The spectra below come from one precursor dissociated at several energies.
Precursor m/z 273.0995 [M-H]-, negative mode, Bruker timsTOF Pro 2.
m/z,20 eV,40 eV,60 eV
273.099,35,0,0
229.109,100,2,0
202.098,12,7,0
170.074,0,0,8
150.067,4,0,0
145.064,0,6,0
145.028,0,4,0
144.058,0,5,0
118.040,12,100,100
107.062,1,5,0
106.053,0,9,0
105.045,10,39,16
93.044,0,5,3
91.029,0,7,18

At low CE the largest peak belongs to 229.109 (C12H13N4O-); by high CE, 118.040 (C6H4N3-) is largest.
fragments: 229.109 C12H13N4O-; 202.098 C11H12N3O-; 118.040 C6H4N3-
formula: C13H14N4O3
smiles: O=C(O)C1CCCCN1C(=O)c1cnc2cccnn12
